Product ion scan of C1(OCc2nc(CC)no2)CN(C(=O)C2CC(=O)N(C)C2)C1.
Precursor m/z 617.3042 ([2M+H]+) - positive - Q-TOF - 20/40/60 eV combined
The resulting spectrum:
[109.077,7] / [138.056,2] / [266.114,49] / [309.156,100]
Ion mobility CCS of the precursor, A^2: 238.9
